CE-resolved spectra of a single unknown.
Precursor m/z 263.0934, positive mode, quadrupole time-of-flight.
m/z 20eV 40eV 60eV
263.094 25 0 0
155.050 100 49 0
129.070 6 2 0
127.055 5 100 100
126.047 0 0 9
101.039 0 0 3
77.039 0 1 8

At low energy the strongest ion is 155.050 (C11H7O+), but at high energy 127.055 (C10H7+) outgrows it.
adduct	[M+H]+
fragments	155.050 C11H7O+, 127.055 C10H7+
formula	C15H10N4O
name	5-amino-1-(naphthalene-2-carbonyl)-1H-pyrazole-4-carbonitrile
smiles	N#Cc1cnn(C(=O)c2ccc3ccccc3c2)c1N
